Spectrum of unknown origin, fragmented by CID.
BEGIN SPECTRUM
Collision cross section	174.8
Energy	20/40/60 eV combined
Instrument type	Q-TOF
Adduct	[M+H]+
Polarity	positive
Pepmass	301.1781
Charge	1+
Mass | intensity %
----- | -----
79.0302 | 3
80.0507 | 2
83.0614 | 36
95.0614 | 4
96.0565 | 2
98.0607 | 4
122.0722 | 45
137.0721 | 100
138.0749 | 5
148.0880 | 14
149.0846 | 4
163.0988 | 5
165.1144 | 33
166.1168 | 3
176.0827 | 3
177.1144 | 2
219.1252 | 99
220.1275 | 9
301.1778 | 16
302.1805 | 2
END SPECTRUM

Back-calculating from [M+H]+, 301.1781 - 1.0073 yields a neutral mass of 300.1708 Da.
22 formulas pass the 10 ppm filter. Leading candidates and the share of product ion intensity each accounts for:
C12H21FN6O2 -0.6 ppm, 96%
C13H25N4O2P -2.3 ppm, 97%
C14H25ClN4O -2.9 ppm, 94%
C15H20N6O +3.2 ppm, 95%
Equal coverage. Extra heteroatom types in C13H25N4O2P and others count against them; C15H20N6O stands (+3.2 ppm, RDBE 9).
Major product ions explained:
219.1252 C11H15N4O+, loss of C4H6N2
165.1144 C8H13N4+, loss of C7H8N2O
137.0721 C7H9N2O+, loss of C8H12N4
122.0722 C6H8N3+, loss of C9H13N3O
83.0614 C4H7N2+, loss of C11H14N4O
Fragment-to-structure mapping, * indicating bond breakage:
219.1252 *CCC(=O)N1CCN(c2ncccn2)CC1
165.1144 *N1CCN(c2ncccn2)CC1
137.0721 *C(=O)CCn1cc(C)cn1
83.0614 *n1cc(C)cn1
Final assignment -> 3-(4-methyl-1H-pyrazol-1-yl)-1-[4-(pyrimidin-2-yl)piperazin-1-yl]propan-1-one, C15H20N6O, Cc1cnn(CCC(=O)N2CCN(c3ncccn3)CC2)c1
